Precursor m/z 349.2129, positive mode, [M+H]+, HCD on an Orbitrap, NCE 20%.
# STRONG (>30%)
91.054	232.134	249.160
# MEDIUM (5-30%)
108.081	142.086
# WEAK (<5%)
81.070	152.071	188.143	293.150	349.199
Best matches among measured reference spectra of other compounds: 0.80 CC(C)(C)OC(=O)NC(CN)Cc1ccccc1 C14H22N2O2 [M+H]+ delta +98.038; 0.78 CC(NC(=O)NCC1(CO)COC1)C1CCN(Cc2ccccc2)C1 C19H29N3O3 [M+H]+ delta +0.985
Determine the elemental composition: C19H28N2O4
Write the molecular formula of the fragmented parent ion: C19H29N2O4+
Can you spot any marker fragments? 91.054 = benzyl/tropylium
Which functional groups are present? carbamate, benzene ring
Deduced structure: CC(C)(C)OC(=O)NC1CCCC(NC(=O)OCc2ccccc2)C1
